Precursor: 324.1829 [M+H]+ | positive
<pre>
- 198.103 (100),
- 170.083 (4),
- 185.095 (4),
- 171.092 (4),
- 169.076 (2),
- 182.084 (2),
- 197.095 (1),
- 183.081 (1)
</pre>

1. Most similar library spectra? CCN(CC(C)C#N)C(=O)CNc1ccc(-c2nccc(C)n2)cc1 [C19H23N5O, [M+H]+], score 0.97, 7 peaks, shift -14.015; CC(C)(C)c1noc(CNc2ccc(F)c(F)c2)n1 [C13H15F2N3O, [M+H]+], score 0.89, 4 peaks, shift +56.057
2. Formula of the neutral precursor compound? C18H21N5O
3. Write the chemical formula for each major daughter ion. 198.103 C12H12N3+; 171.092 C11H11N2+; 170.083 C11H10N2+
4. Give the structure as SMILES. CCN(CCC#N)C(=O)CNc1ccc(-c2nccc(C)n2)cc1
5. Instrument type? Bruker timsTOF Pro 2
6. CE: 40 eV
7. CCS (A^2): 177.2
